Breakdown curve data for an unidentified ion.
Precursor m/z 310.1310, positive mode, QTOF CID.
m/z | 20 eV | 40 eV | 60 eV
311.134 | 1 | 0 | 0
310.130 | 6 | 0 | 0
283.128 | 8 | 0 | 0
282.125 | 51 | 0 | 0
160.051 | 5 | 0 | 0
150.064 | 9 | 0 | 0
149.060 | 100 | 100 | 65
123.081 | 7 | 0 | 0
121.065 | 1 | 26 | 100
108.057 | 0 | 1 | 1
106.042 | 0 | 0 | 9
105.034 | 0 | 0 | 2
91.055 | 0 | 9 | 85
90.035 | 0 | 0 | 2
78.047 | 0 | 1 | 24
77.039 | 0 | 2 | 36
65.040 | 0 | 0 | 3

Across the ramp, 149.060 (C9H9O2+) is the base peak at the low end and 121.065 (C8H9O+) at the high end.
Adduct	[M+H]+
Fragments	149.060 C9H9O2+; 121.065 C8H9O+; 91.055 C7H7+; 78.047 C6H6+; 77.039 C6H5+
Formula	C16H15N5O2
Smiles	COc1ccc(C(=O)Nc2cccc(-c3nnn[nH]3)c2)c(C)c1
Name	4-methoxy-2-methyl-N-[3-(1H-1,2,3,4-tetrazol-5-yl)phenyl]benzamide
